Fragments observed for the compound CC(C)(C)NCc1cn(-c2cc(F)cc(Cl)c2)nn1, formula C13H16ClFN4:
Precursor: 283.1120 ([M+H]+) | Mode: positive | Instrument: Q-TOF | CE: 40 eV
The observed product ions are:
dominant, over 30% at m/z 182.0175, 147.0486, 146.0408.
intermediate, 5 to 30% at m/z 126.0345, 128.9908, 162.0114, 154.0406.
minor, up to 5% at m/z 120.0373.
Ion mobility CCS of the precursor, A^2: 171.2
